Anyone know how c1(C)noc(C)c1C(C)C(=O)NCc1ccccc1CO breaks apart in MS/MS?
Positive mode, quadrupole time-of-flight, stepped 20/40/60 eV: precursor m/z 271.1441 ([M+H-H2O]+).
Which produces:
271.1448: 15
124.0761: 76
120.0811: 100
118.0653: 7
93.0701: 13
91.0546: 7
82.0650: 56
77.0385: 4
67.0414: 4
